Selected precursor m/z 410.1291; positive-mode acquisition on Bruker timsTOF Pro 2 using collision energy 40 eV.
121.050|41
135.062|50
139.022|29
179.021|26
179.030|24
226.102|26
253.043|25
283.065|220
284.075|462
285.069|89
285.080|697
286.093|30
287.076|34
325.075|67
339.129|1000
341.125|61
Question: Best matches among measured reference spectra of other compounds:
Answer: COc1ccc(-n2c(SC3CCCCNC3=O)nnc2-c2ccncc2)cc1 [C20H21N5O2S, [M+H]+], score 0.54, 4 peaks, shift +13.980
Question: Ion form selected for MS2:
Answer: [M+H-NH3]+
Question: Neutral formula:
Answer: C20H22N6O3S
Question: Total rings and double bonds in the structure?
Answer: 13
Question: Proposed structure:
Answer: COc1ccc(-n2c(SC(C(=O)NC(N)=O)C(C)C)nnc2-c2ccncc2)cc1
